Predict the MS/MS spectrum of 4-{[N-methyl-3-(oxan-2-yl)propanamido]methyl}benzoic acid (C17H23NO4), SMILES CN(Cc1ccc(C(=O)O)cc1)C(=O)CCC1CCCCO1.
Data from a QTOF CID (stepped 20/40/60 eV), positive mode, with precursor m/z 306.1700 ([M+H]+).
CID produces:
 Product m/z   norm. int.   annotation
      77.039           14        C6H5+
      81.070           14        C6H9+
      97.065           25       C6H9O+
     107.049           88       C7H7O+
     123.081           17      C8H11O+
     135.044          100      C8H7O2+
     141.091           66     C8H13O2+
     306.171           71   C17H24NO4+
CCS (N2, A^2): 177.6
